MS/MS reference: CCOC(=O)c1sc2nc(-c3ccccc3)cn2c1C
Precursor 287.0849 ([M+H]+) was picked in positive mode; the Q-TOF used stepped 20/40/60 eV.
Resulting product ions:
strong (>30%): 259.054 [C13H11N2O2S+] 287.086 [C15H15N2O2S+]
medium (5-30%): 91.055 103.055 117.058 143.061 176.041 215.064 [C12H11N2S+]
